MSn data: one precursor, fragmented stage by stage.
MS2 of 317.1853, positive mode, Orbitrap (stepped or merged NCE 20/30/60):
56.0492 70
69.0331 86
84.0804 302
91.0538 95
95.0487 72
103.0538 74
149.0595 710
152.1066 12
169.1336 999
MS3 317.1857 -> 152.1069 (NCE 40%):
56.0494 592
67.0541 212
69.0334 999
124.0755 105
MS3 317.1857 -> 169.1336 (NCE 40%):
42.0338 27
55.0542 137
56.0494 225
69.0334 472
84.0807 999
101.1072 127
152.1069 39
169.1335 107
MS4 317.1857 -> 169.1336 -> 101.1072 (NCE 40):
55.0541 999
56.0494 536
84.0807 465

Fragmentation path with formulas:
C18H25N2O3+ -(C9H11NO2)-> C9H14NO+
C18H25N2O3+ -(C9H8O2)-> C9H17N2O+ -(C4H4O)-> C5H13N2+
Q: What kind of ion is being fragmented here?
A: [M+H]+
Q: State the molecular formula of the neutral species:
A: C18H24N2O3
Q: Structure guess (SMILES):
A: CCc1ccc(O)c(C(=O)N2CCC(NC(=O)C3CC3)CC2)c1
